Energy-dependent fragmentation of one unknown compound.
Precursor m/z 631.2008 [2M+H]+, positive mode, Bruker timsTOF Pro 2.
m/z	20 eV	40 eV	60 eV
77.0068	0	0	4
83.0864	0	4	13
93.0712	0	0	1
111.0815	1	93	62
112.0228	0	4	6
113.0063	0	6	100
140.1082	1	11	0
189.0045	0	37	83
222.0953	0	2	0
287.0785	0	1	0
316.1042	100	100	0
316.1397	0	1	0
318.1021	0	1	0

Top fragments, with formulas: 316.1042 C14H22NO3S2+, 189.0045 C7H9O2S2+, 140.1082 C8H14NO+, 111.0815 C7H11O+, 83.0864 C6H11+. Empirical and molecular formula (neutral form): C14H21NO3S2. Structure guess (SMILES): CCCC1CC1C(=O)NCc1ccc(S(=O)(=O)CC)s1.
